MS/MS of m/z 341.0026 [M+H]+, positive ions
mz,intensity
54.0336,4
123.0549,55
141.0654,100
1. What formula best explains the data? C13H10Cl2N4OS
2. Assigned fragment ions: 123.0549 C6H7N2O+
3. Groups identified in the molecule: amide; benzene ring; pyrazole; thiazole; aryl chloride
4. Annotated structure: Cc1cc(C(=O)Nc2nc3c(Cl)c(Cl)ccc3s2)nn1C
5. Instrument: Orbitrap ID-X
6. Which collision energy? NCE 60
